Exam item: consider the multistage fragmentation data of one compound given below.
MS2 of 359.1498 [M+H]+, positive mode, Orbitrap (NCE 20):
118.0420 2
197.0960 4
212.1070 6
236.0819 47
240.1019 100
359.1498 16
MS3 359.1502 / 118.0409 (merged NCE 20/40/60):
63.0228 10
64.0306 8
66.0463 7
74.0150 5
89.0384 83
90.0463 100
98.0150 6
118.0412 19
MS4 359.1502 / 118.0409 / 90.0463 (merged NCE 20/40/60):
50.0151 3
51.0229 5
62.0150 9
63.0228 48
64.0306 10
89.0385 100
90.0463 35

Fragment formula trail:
C21H19N4O2+, minus C15H15NO2 gives C6H4N3+
Anyone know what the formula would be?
C21H18N4O2
What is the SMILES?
COc1ccccc1NC(=O)c1ccc(Cn2nnc3ccccc32)cc1
